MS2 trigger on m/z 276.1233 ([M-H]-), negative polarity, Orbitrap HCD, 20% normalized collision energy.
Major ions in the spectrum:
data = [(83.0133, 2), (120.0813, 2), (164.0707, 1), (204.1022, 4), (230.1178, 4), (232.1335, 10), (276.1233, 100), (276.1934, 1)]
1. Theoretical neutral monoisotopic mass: 277.1314
2. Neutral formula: C15H19NO4
3. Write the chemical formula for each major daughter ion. 232.1335 C14H18NO2-; 230.1178 C14H16NO2-; 204.1022 C12H14NO2-
4. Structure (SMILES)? CCOC1CC1C(=O)Nc1ccc(CCC(=O)O)cc1
